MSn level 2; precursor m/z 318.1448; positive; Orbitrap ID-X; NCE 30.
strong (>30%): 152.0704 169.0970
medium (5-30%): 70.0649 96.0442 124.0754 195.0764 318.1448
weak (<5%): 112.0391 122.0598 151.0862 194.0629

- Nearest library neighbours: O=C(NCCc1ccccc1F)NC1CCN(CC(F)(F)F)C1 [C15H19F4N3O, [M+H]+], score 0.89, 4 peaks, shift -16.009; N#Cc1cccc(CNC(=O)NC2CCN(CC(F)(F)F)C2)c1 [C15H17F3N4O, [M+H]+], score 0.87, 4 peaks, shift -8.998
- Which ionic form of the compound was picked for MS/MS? [M+H]+
- Possible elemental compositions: C16H19N3O4 (-0.1 ppm), C9H19N9O2S (-2.3 ppm), C10H25Cl2N5O2 (-3.2 ppm), C17H20FN3S (+4.2 ppm), C12H26F2NO2PS (-4.6 ppm); 19 CHNOPSFCl formulas within 5 ppm
- Based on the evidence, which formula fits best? C16H19N3O4
- Major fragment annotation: 195.0764 C9H11N2O3+, 169.0970 C8H13N2O2+, 152.0704 C8H10NO2+, 124.0754 C7H10NO+, 112.0391 C5H6NO2+, 96.0442 C5H6NO+, 70.0649 C4H8N+
- Report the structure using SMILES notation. COc1ccc(NC(=O)N2CC(CN3C(=O)CCC3=O)C2)cc1
- Which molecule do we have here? 3-[(2,5-Dioxopyrrolidin-1-yl)methyl]-N-(4-methoxyphenyl)azetidine-1-carboxamide
